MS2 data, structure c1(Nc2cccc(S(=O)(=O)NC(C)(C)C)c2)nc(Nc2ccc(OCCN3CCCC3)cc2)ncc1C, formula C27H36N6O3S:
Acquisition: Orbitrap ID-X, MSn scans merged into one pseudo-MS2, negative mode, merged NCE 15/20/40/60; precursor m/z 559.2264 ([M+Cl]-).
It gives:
idx & Product m/z & I % & label \\
1 & 132.033 & 10.7 &  \\
2 & 143.008 & 28.5 &  \\
3 & 201.013 & 31.9 &  \\
4 & 289.111 & 5.7 &  \\
5 & 290.116 & 16.4 &  \\
6 & 410.128 & 9.9 &  \\
7 & 424.143 & 8.6 &  \\
8 & 425.152 & 12.2 &  \\
9 & 523.247 & 100.0 & C27H35N6O3S- \\
